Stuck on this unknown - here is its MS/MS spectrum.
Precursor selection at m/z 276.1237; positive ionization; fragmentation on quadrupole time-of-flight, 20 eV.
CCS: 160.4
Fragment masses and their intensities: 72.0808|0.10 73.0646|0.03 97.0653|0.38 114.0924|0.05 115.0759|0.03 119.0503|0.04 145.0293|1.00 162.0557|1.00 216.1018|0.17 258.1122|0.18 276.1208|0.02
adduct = [M+H]+
formula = C15H17NO4
smiles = CCC(C)(CC(=O)O)NC(=O)c1coc2ccccc12
